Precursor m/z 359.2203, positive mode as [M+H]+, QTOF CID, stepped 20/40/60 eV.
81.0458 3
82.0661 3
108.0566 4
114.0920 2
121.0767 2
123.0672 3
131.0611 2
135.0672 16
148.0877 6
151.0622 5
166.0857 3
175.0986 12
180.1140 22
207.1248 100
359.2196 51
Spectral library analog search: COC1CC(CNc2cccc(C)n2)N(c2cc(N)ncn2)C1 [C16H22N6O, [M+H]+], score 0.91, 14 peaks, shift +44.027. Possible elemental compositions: C18H26N6O2 (+3.6 ppm), C13H24F2N10 (-6.5 ppm), C23H26N4 (-7.6 ppm), C12H31FN6O3S (-9.0 ppm), C18H28F6 (+9.8 ppm); 40 CHNOPSFCl formulas within 10 ppm. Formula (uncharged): C18H26N6O2. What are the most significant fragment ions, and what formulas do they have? 207.1248 C10H15N4O+, 180.1140 C9H14N3O+, 175.0986 C9H11N4+, 151.0622 C6H7N4O+, 148.0877 C8H10N3+, 135.0672 C6H7N4+, 108.0566 C5H6N3+, 81.0458 C4H5N2+. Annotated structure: COc1cc(C(C)NCC2CC(OC)CN2c2cc(N)ncn2)ccn1. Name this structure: 6-[(2R,4R)-4-methoxy-2-({[1-(2-methoxypyridin-4-yl)ethyl]amino}methyl)pyrrolidin-1-yl]pyrimidin-4-amine.
